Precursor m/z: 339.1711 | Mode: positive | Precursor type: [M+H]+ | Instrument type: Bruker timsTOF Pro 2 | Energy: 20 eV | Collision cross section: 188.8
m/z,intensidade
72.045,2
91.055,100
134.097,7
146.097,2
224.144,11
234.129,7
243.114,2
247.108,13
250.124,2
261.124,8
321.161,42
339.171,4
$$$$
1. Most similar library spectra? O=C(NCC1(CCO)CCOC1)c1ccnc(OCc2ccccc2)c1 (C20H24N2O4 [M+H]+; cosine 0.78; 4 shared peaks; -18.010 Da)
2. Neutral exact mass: 338.1630
3. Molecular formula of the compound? C20H22N2O3
4. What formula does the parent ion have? C20H23N2O3+
5. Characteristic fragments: 91.055 = benzyl/tropylium
6. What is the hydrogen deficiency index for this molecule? 11
7. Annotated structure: O=C(Nc1ccc2c(c1)CCC2)C(=O)N(CCO)Cc1ccccc1
8. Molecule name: N'-benzyl-N-(2,3-dihydro-1H-inden-5-yl)-N'-(2-hydroxyethyl)ethanediamide
